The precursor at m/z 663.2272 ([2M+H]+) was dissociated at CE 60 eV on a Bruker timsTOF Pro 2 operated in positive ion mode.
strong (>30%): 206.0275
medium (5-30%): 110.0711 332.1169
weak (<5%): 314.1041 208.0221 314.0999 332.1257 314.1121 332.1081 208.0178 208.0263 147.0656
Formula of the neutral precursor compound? C15H17N5O2S
Inferred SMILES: Cc1nc(CCNC(=O)c2ccc3c(c2)NC(=O)C(C)S3)n[nH]1
